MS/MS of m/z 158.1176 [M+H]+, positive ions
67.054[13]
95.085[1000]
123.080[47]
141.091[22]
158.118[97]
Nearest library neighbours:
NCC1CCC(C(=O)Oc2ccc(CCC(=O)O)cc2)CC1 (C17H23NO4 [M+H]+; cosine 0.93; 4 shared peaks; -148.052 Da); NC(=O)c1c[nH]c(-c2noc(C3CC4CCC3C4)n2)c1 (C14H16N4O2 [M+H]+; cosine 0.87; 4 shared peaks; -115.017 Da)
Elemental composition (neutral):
C8H15NO2
Assigned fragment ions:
123.080 C8H11O+, 95.085 C7H11+
Rings/DBs:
2
Top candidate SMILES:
NCC1CCC(C(=O)O)CC1
Can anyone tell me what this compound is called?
tranexamic acid
MS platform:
Orbitrap ID-X
Collision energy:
NCE 20%
